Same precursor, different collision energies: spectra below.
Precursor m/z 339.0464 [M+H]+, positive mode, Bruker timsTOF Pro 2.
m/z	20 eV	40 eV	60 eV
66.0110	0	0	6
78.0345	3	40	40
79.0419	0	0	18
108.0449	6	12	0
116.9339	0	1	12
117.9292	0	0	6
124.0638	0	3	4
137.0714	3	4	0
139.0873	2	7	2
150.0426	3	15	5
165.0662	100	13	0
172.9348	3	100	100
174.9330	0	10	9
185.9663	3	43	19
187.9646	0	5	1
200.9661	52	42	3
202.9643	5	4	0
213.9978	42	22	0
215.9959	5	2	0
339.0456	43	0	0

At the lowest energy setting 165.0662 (C8H9N2O2+) is the base peak; at the highest, 172.9348 (C4H2BrN2O+) is.
Fragments: 213.9978 C7H9BrN3+, 200.9661 C6H6BrN2O+, 185.9663 C5H5BrN3+, 172.9348 C4H2BrN2O+, 165.0662 C8H9N2O2+, 150.0426 C7H6N2O2+, 108.0449 C6H6NO+, 79.0419 C5H5N+
Formula: C13H15BrN4O2
Smiles: CCn1ncc(Br)c1C(=O)N(C)c1ncccc1OC
